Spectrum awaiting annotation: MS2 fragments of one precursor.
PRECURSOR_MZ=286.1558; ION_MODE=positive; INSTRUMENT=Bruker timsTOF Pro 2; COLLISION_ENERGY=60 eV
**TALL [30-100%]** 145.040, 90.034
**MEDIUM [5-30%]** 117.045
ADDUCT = [M+H]+
PRECURSOR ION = C16H20N3O2+
FRAGMENTS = 145.040 C8H5N2O+; 117.045 C7H5N2+
FORMULA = C16H19N3O2
GROUPS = amide; benzene ring; pyrimidine
SMILES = O=C(NC1CCCCCC1)c1nc2ccccc2c(=O)[nH]1
